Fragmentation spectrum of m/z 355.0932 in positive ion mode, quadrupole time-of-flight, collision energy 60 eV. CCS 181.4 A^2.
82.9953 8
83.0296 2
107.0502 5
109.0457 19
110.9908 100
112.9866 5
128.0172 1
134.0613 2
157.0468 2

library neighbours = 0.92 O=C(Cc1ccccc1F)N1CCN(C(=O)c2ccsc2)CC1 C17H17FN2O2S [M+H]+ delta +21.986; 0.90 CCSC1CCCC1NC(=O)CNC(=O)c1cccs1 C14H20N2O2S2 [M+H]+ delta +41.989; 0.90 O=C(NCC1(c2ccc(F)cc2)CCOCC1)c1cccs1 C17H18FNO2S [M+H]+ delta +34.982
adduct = [M+H]+
neutral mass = 354.0850
candidate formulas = C21H13F3O2 (-2.4 ppm), C16H16F2N2O3S (+2.7 ppm), C17H15N4O3P (-6.4 ppm); 124 CHNOPSFCl formulas within 10 ppm
formula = C16H16F2N2O3S
precursor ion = C16H17F2N2O3S+
fragments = 82.9953 C4H3S+
groups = amide, benzene ring, thiophene
smiles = c1cccc(CNC(=O)CCNC(=O)c2ccsc2)c1OC(F)F
name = N-{[2-(difluoromethoxy)phenyl]methyl}-3-[(thiophen-3-yl)formamido]propanamide
